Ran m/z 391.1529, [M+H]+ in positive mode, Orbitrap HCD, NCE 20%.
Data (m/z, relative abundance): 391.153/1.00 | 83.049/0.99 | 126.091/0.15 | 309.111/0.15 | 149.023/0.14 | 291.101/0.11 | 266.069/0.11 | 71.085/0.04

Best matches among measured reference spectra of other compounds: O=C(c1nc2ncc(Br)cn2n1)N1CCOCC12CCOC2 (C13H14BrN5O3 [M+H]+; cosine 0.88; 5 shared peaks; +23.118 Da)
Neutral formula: C19H23ClN4O3
The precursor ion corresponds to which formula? C19H24ClN4O3+
Detected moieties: amide; benzene ring; morpholine; aryl chloride
Please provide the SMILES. CCCc1nc(C(=O)N2CCOCC23CCOC3)nn1-c1ccccc1Cl
